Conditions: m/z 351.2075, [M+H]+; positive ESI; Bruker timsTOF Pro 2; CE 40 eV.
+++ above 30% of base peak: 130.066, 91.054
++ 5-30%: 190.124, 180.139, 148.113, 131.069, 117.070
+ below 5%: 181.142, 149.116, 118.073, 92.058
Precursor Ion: C22H27N2O2+
Fragments: 190.124 C12H16NO+, 180.139 C11H18NO+, 148.113 C10H14N+, 130.066 C9H8N+, 117.070 C9H9+, 91.054 C7H7+
Formula: C22H26N2O2
Groups: amide, methoxy, benzene ring, indole
Smiles: COCC(Cc1ccccc1)N(C)C(=O)CCc1c[nH]c2ccccc12
